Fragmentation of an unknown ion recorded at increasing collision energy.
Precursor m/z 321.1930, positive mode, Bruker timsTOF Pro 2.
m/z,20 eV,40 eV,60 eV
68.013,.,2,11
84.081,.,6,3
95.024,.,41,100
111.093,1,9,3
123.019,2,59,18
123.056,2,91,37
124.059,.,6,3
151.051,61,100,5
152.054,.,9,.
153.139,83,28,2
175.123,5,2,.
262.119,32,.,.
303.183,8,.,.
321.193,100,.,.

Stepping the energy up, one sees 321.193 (C16H25N4O3+) lose its lead to 95.024 (C4H3N2O+).
- By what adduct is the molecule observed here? [M+H]+
- MS2 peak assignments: 262.119 C13H16N3O3+, 153.139 C9H17N2+, 151.051 C7H7N2O2+, 123.056 C6H7N2O+, 123.019 C5H3N2O2+, 95.024 C4H3N2O+, 68.013 C3H2NO+
- Formula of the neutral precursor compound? C16H24N4O3
- Propose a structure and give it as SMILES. CCCNC(=O)C1CCCN(C(=O)c2cnc(OCC)cn2)C1
